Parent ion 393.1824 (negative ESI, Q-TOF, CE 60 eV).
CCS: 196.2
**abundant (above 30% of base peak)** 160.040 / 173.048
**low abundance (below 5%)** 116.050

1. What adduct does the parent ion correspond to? [M-H]-
2. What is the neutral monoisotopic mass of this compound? 394.1893
3. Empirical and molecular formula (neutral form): C23H26N2O4
4. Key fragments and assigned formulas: 173.048 C10H7NO2-; 160.040 C9H6NO2-
5. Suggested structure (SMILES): Cc1ccc2c(c1)C(=O)N(C(C)C(=O)NCC(CC(C)O)c1ccccc1)C2=O
